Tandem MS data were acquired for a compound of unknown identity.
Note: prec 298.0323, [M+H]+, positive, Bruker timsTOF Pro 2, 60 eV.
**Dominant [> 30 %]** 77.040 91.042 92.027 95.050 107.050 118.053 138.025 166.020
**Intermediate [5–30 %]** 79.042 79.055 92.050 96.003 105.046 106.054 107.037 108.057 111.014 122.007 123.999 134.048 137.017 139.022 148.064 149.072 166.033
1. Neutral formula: C11H11N3O3S2
2. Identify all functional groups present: carboxylic acid, methoxy, aniline nitrogen, thioether, benzene ring
3. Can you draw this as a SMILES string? COc1cccc(Nc2nnc(SCC(=O)O)s2)c1
